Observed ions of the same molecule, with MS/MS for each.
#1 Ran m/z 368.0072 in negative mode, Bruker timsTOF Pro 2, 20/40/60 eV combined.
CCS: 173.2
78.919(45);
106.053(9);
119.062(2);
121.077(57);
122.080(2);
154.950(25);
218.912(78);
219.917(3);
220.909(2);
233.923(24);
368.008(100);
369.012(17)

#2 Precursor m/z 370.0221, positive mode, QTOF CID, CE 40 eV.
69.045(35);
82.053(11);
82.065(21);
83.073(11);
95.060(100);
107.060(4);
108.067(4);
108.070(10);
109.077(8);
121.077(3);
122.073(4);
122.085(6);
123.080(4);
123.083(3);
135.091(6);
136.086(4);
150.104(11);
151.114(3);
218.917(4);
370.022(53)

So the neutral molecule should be 369.0145 from 368.0072 as [M-H]-; 369.0148 from 370.0221 as [M+H]+.
FORMULA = C14H16BrN3O2S
FRAGMENTS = from the [M+H]+ precursor, 95.060 C5H7N2+; 83.073 C5H9N+; 82.065 C5H8N+; 82.053 C4H6N2+; 69.045 C3H5N2+
SMILES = O=S(=O)(c1ccc(Br)cc1)N1CCC(c2ncc[nH]2)CC1
NAME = 1-(4-bromobenzenesulfonyl)-4-(1H-imidazol-2-yl)piperidine
